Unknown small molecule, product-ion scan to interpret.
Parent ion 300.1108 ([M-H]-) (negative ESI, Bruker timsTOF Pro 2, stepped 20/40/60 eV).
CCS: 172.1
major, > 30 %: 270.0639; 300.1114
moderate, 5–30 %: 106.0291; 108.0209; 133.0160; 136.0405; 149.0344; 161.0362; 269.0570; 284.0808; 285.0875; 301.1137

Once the [M-H]- adduct is accounted for, M = 300.1108 + 1.0073 = 301.1181 Da.
My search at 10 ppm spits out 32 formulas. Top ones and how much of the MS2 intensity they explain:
C11H16FN5O4 -1.8 ppm, 92%
C14H15N5O3 +1.9 ppm, 92%
C9H16ClN9O +4.8 ppm, 92%
Tied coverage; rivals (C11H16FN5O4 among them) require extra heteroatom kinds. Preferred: C14H15N5O3, +1.9 ppm, RDBE 10.
Going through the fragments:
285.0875 C13H11N5O3-, loss of a methyl radical (CH3)
284.0808 C13H10N5O3-, loss of CH4
270.0639 C12H8N5O3-, loss of C2H6
269.0570 C12H7N5O3-, loss of C2H7
133.0160 C5HN4O-, loss of C9H13NO2
Pretty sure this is COc1ccc(CNc2nc(=O)c3cn[nH]c3[nH]2)cc1OC - formula checks out as C14H15N5O3.
